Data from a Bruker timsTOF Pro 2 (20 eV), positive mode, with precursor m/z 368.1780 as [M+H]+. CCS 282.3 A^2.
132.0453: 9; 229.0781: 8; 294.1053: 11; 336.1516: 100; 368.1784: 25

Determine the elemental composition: C21H22FN3O2
Note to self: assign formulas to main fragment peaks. 336.1516 C20H19FN3O+, 294.1053 C17H13FN3O+, 229.0781 C13H10FN2O+
Neutral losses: CH4O (methanol) to 336.1516
Substructures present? amide, methoxy, benzene ring, pyrazole, aryl fluoride
Identified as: 1-(4-fluorophenyl)-N-[3-(methoxymethyl)phenyl]-5-(propan-2-yl)-1H-pyrazole-4-carboxamide
Candidate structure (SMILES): COCc1cccc(NC(=O)c2cnn(-c3ccc(F)cc3)c2C(C)C)c1
